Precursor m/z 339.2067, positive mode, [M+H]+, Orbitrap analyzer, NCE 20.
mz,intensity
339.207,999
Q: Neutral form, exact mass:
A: 338.1994
Q: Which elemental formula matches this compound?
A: C21H26N2O2
